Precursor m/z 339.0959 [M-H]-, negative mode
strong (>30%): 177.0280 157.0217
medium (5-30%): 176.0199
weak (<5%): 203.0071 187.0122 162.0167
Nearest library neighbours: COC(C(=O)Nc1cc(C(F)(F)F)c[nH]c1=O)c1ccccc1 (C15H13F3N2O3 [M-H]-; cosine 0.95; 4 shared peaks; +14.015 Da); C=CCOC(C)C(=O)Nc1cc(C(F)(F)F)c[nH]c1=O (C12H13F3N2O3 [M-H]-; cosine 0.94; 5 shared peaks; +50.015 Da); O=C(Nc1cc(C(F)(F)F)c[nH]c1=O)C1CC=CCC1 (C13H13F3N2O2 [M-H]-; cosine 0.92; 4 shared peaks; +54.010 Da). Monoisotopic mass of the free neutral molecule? 340.1035. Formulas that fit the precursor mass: C16H15F3N2O3 (-0.9 ppm), C11H16ClF3N6O (+1.6 ppm), C17H19F2O3P (-2.4 ppm), C10H20N4O7S (-6.2 ppm); 88 CHNOPSFCl formulas within 10 ppm. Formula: C16H15F3N2O3. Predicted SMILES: c1(C(F)(F)F)c[nH]c(=O)c(NC(=O)C(OCC)c2ccccc2)c1. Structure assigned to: 2-ethoxy-N-[2-oxo-5-(trifluoromethyl)-1,2-dihydropyridin-3-yl]-2-phenylacetamide. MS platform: Bruker timsTOF Pro 2. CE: 40 eV. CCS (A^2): 179.1.
